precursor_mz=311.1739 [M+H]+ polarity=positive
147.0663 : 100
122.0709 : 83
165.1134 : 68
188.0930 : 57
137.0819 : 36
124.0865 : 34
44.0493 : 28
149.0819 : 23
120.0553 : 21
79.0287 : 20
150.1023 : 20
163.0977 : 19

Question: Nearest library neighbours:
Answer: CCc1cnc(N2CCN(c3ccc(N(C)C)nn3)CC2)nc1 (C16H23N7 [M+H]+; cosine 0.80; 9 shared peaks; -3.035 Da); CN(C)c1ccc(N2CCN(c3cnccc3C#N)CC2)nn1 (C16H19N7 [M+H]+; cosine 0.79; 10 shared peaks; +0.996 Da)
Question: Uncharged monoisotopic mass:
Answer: 310.1654
Question: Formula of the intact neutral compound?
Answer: C15H18N8
Question: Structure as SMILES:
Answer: CN(C)c1ccc(N2CCN(c3nccnc3C#N)CC2)nn1
Question: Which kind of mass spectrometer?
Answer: Orbitrap ID-X
Question: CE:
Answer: 60% (normalized)
